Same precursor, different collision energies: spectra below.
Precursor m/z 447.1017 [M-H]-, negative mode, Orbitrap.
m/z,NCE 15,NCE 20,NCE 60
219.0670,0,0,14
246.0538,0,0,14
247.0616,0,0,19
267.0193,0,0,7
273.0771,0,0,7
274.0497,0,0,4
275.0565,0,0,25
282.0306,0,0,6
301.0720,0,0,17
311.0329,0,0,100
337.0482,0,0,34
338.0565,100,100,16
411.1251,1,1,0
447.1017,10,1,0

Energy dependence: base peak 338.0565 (C17H11ClN4O2-) at low CE -> 311.0329 (C15H8ClN4O2-) at high CE.
Provide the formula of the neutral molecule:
C24H18ClFN4O2
What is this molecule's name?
Allitinib
Structure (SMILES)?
C=CC(=O)Nc1ccc2ncnc(Nc3ccc(OCc4cccc(F)c4)c(Cl)c3)c2c1
